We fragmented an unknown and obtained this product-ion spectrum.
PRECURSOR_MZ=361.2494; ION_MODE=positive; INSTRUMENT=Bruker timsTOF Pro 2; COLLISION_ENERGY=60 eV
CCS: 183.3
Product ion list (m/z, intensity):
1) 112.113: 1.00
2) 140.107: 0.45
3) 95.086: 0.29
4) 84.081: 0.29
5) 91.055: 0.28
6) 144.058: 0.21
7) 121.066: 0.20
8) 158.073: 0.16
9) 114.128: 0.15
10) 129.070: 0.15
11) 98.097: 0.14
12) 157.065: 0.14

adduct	[M+H]+
neutral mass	360.2413
precursor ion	C21H33N2O3+
fragments	140.107 C8H14NO+; 112.113 C7H14N+; 95.086 C7H11+
formula	C21H32N2O3
rdbe	7
groups	methoxy, urea, benzene ring, long alkyl chain
smiles	C1COCCC1(CNC(=O)N1CCCCCCC1)c1ccccc1OC
name	N-{[4-(2-methoxyphenyl)oxan-4-yl]methyl}azocane-1-carboxamide
